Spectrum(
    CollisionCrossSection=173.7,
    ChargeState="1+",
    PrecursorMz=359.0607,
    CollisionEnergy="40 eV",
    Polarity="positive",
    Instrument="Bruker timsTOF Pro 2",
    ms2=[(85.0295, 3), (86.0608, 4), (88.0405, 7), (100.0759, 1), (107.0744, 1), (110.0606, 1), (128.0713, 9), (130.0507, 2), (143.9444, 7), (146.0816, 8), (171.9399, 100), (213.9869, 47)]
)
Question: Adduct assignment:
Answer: [M+H]+
Question: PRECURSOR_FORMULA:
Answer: C14H20BrN2O4+
Question: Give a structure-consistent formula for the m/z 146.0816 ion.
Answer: C6H12NO3+
Question: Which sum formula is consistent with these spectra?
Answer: C14H19BrN2O4
Question: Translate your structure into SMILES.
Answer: CC(C)n1cc(Br)cc1C(=O)N1CCOC(CC(=O)O)C1
